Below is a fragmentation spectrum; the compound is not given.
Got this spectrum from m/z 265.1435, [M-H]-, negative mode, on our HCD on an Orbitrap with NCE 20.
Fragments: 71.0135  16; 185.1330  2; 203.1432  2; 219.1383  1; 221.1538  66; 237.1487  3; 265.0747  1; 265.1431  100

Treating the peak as [M-H]- leaves a neutral of 265.1435 + 1.0073 = 266.1508 Da.
How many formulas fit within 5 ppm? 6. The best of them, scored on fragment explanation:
C9H23N4O3P 0.0 ppm, 18%
C10H23ClN4O2 -0.7 ppm, 18%
C8H19FN6O3 +1.9 ppm, 18%
C15H22O4 -3.9 ppm, 100%
The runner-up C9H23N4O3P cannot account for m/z 185.1330, which C15H22O4 explains as C14H17-.
Taking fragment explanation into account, C15H22O4 ranks highest (-3.9 ppm; RDBE 5).
My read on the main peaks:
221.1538 C14H21O2-, loss of carbon dioxide (CO2)
71.0135 C3H3O2-, loss of C12H18O2
Final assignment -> 1,9b-dihydroxy-6,6,9a-trimethyl-1,5,5a,7,8,9-hexahydrobenzo[e][2]benzofuran-3-one, C15H22O4, CC1(C)CCCC2(C)C1CC=C1C(=O)OC(O)C12O
Pathway/superclass/class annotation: Terpenoids; Sesquiterpenoids; Drimane sesquiterpenoids
From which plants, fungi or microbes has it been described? Warburgia ugandensis
